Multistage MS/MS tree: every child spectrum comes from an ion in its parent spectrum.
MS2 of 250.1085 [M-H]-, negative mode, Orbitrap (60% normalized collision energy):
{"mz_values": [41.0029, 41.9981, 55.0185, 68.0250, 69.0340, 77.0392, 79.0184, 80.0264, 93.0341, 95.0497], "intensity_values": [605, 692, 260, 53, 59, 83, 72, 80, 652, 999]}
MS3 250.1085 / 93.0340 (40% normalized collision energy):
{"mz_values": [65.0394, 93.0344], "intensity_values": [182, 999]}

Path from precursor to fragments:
C13H16NO4-, minus C7H11NO3 gives C6H5O-
Q: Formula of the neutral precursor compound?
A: C13H17NO4
Q: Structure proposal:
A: Cc1cc(C)c(C(=O)N2CCC(C)(C(=O)O)C2)o1
